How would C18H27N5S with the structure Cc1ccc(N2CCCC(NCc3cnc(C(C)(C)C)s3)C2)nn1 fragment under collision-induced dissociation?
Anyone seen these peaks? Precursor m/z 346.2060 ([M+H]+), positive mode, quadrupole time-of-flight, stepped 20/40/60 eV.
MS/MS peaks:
77.0389;0.05 91.0546;0.04 93.0701;0.05 96.0811;0.15[C6H10N+] 120.0814;0.29 122.0713;0.07[C6H8N3+] 137.0426;0.39[C8H9S+] 139.0443;0.08[C7H9NS+] 148.0872;0.08[C8H10N3+] 154.0692;0.79[C8H12NS+] 156.0656;0.04 176.1187;0.29[C10H14N3+] 191.1293;0.06[C10H15N4+] 205.1451;0.03[C11H17N4+] 346.2068;1.00[C18H28N5S+]
Collision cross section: 183.6
